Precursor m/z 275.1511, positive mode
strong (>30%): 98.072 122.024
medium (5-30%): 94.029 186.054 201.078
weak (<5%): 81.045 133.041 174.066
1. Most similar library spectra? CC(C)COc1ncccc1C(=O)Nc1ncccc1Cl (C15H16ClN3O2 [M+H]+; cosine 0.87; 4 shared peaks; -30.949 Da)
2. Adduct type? [M+H]+
3. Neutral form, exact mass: 274.1430
4. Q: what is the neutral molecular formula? C14H18N4O2
5. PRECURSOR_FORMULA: C14H19N4O2+
6. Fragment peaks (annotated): 201.078 C10H9N4O+; 122.024 C6H4NO2+; 98.072 C4H8N3+; 94.029 C5H4NO+
7. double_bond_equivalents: 8
8. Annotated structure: Cc1cc(NC(=O)c2cccnc2O)n(C(C)(C)C)n1
9. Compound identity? N-(1-tert-butyl-3-methyl-1H-pyrazol-5-yl)-2-hydroxypyridine-3-carboxamide
10. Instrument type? Bruker timsTOF Pro 2
11. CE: 40 eV
12. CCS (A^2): 162.1
